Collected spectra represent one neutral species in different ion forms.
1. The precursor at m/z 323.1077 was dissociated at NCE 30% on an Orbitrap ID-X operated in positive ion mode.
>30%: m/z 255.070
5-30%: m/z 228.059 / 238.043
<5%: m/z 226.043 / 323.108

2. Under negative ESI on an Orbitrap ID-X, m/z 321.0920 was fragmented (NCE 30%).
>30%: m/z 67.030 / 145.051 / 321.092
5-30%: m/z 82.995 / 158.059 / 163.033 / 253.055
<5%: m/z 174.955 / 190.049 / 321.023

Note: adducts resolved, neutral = 322.1004 from 323.1077 as [M+H]+; 322.0993 from 321.0920 as [M-H]-.
FORMULA: C16H14N6S
FRAGMENTS: from the [M-H]- precursor, 253.055 C13H9N4S-, 163.033 C8H7N2S-, 145.051 C7H5N4-, 82.995 C4H3S-, 67.030 C3H3N2-
SMILES: c1cnc2ncnc(NCC(c3ccsc3)n3cccn3)c2c1
